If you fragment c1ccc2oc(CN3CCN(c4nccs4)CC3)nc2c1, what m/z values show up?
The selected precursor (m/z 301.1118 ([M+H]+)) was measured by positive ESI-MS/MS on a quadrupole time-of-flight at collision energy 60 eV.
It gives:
No.  Ion m/z  Abund  assignment
1  67.042  0.079  C4H5N+
2  77.039  0.041  C6H5+
3  80.050  0.235  C5H6N+
4  81.045  0.054  C4H5N2+
5  82.065  0.338  C5H8N+
6  86.006  0.119  C3H4NS+
7  99.014  0.037
8  100.022  0.400
9  101.017  0.230  C3H5N2S+
10  111.001  0.179  C4H3N2S+
11  112.022  0.045  C5H6NS+
12  113.017  0.113  C4H5N2S+
13  125.017  0.115  C5H5N2S+
14  127.033  1.000  C5H7N2S+
15  132.044  0.043  C8H6NO+
16  138.025  0.047  C6H6N2S+
17  139.033  0.105  C6H7N2S+
18  152.028  0.064  C6H6N3S+
19  153.049  0.366  C7H9N2S+
